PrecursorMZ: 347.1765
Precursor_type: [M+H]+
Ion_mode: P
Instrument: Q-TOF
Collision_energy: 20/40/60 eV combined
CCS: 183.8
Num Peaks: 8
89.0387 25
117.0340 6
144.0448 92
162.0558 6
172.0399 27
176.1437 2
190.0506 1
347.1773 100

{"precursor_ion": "C22H23N2O2+", "fragments": "172.0399 C10H6NO2+; 144.0448 C9H6NO+; 89.0387 C7H5+", "formula": "C22H22N2O2", "smiles": "O=C(c1cc2ccccc2c(=O)[nH]1)N1CCCC(c2ccccc2)CC1"}
